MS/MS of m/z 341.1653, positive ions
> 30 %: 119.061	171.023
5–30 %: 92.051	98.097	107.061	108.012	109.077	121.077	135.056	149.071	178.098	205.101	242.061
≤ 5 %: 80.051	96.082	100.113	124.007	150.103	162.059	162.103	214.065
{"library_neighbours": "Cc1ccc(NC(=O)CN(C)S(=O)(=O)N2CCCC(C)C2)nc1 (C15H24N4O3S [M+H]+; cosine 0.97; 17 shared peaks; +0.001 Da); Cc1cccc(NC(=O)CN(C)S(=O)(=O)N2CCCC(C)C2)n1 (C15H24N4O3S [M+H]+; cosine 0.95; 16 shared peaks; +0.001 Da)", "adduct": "[M+H]+", "neutral_mass": "340.1569", "candidate_formulas": "C12H25FN4O4S (-0.1 ppm), C15H24N4O3S (+3.3 ppm), C12H28N4O3S2 (-6.6 ppm), C15H21FN4O4 (+9.8 ppm); 44 CHNOPSFCl formulas within 10 ppm", "formula": "C15H24N4O3S", "fragments": "205.101 C8H17N2O2S+, 178.098 C9H12N3O+, 149.071 C8H9N2O+, 135.056 C7H7N2O+, 119.061 C7H7N2+, 109.077 C6H9N2+, 107.061 C6H7N2+, 92.051 C6H6N+", "groups": "amide, sulfonamide, pyridine, piperidine", "smiles": "Cc1ccc(NC(=O)CN(C)S(=O)(=O)N2CCCCC2C)nc1", "name": "2-{methyl[(2-methylpiperidin-1-yl)sulfonyl]amino}-N-(5-methylpyridin-2-yl)acetamide", "instrument": "Bruker timsTOF Pro 2", "collision_energy": "40 eV"}
